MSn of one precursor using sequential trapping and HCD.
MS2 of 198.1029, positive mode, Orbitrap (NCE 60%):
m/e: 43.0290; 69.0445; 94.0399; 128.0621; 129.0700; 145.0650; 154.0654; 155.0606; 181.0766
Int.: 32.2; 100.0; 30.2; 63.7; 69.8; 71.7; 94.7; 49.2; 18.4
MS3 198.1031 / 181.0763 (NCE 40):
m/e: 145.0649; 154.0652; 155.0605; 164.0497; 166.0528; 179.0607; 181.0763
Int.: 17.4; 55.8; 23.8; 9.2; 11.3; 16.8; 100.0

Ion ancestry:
C12H12N3+, minus H3N gives C12H9N2+
1. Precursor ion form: [M+H]+
2. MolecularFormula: C12H11N3
3. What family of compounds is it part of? Benzenoids > Benzene and substituted derivatives > Styrenes
4. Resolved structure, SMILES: Nc1nccc(C=Cc2ccccc2)n1
